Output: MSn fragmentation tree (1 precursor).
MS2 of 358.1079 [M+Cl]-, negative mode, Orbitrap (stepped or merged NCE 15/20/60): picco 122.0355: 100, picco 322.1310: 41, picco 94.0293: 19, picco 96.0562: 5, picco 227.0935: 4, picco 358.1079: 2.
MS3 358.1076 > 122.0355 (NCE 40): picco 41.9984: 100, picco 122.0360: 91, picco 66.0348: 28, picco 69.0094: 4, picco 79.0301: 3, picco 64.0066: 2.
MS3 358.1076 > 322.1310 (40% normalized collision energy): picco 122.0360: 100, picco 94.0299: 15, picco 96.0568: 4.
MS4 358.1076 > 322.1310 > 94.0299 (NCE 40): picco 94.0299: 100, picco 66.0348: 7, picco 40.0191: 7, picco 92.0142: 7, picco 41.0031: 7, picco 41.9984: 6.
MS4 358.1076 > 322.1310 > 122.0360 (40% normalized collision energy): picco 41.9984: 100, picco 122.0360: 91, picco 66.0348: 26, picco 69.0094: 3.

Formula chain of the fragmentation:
C17H17ClN5O2- -(C12H13ClN2O)-> C5H4N3O-
C17H17ClN5O2- -(ClH)-> C17H16N5O2- -(C12H12N4O)-> C5H4NO-
C17H17ClN5O2- -(ClH)-> C17H16N5O2- -(C12H12N2O)-> C5H4N3O-
FORMULA: C17H17N5O2
SMILES: Cc1cn[nH]c1NC(=O)Nc1ccc(Cn2ccccc2=O)cc1
